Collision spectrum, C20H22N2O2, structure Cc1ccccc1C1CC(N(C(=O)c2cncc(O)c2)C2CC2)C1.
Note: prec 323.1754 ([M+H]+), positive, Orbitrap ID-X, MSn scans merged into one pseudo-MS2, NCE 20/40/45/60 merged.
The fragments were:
mz:94.0286 int:190
mz:105.0698 int:195
mz:117.0698 int:212
mz:122.0236 int:177
mz:124.0392 int:245
mz:128.0619 int:148
mz:145.1012 int:304
mz:323.1754 int:999
